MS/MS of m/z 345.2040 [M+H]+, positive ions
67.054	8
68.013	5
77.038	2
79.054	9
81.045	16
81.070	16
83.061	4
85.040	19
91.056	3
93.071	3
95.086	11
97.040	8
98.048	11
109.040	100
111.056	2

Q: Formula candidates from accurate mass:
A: C17H24N6O2 (+1.9 ppm), C22H29FS (-2.0 ppm), C16H28F4O3 (-2.1 ppm), C11H26F2N6O4 (-4.8 ppm); 39 CHNOPSFCl formulas within 10 ppm
Q: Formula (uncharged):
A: C17H24N6O2
Q: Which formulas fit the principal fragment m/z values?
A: 109.040 C5H5N2O+; 85.040 C3H5N2O+; 81.070 C6H9+
Q: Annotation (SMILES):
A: Cc1nnc(Cn2nnc(C(=O)NCCC3CC4CCC3C4)c2C)o1
Q: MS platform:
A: Bruker timsTOF Pro 2
Q: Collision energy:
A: 60 eV
Q: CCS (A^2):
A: 192.9
